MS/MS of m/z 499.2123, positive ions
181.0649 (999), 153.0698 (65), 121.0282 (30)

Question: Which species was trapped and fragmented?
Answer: [M+H]+
Question: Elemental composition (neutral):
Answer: C32H26N4O2
Question: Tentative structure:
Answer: Cc1nc2c([nH]1)CCN(C(=O)c1ccc(NC(=O)c3ccccc3-c3ccccc3)cc1)c1ccccc1-2
Question: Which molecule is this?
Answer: Conivaptan
Question: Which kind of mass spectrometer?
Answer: Orbitrap ID-X
Question: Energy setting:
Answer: NCE 60
